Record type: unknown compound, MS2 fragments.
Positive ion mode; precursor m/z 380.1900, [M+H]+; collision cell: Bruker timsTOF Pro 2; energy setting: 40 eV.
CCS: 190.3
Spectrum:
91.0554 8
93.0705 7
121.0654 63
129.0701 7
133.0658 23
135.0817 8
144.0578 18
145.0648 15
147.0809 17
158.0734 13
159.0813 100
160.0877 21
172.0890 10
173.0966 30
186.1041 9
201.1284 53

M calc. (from [M+H]+): 380.1900 - 1.0073 = 379.1827 Da
formula_candidates=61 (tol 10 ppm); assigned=C20H29NO4S; error=+2.6 ppm; rdbe=7
Major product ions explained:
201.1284 C14H17O+, loss of C6H13NO3S
173.0966 C12H13O+, loss of C8H17NO3S
159.0813 C11H11O+, loss of C9H19NO3S
147.0809 C10H11O+, loss of C10H19NO3S
144.0578 C10H8O+, loss of C10H22NO3S
133.0658 C9H9O+, loss of C11H21NO3S
121.0654 C8H9O+, loss of C12H21NO3S
Candidate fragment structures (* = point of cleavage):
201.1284 *C1(c2ccc(OC)cc2)CC2(CCC2)C1
121.0654 *C(=O)C1(*)CC2(CCC2)C1
Record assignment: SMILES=COc1ccc(C2(C(=O)NC(C)CCS(C)(=O)=O)CC3(CCC3)C2)cc1; formula=C20H29NO4S
Stereo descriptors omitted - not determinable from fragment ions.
